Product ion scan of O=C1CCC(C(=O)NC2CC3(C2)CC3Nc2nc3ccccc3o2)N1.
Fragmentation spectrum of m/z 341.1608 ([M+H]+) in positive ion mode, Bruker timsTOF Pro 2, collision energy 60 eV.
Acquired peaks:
77.038 = 80 = C6H5+; 79.054 = 29 = C6H7+; 80.049 = 17 = C5H6N+; 81.057 = 12 = C5H7N+; 84.044 = 42 = C4H6NO+; 93.033 = 26 = C6H5O+; 94.065 = 34 = C6H8N+; 96.081 = 18 = C6H10N+; 103.054 = 29; 119.037 = 10; 120.044 = 10 = C7H6NO+; 134.048 = 9 = C7H6N2O+; 135.056 = 100 = C7H7N2O+; 139.031 = 13 = C9H3N2+; 147.056 = 52 = C8H7N2O+; 171.055 = 18 = C10H7N2O+
Ion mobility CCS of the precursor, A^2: 178.3
